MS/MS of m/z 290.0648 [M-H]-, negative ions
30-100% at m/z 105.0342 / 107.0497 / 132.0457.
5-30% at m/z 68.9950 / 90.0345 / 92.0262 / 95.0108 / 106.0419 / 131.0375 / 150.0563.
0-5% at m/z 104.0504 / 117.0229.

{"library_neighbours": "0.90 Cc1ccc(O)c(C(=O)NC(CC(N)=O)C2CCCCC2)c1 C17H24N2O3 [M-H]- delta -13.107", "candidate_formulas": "C12H12F3NO4 (+0.8 ppm), C8H17ClF2N3O2P (+2.0 ppm), C15H14FNO2S (-2.9 ppm), C14H13NO6 (-7.6 ppm); 42 CHNOPSFCl formulas within 10 ppm", "formula": "C12H12F3NO4", "fragments": "132.0457 C8H6NO-; 107.0497 C7H7O-; 105.0342 C7H5O-", "smiles": "Cc1ccc(C(=O)NC(CC(=O)O)C(F)(F)F)c(O)c1", "name": "4,4,4-trifluoro-3-[(2-hydroxy-4-methylphenyl)formamido]butanoic acid", "instrument": "Bruker timsTOF Pro 2", "collision_energy": "60 eV", "ccs": "156.4"}
